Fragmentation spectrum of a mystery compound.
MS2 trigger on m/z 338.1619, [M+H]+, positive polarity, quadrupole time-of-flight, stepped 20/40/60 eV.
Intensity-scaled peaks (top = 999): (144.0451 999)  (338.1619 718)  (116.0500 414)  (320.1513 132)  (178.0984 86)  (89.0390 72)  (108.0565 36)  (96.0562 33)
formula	C18H19N5O2
smiles	O=C(NC1CCOCC1Nc1ccncn1)c1cc2ccccn2c1
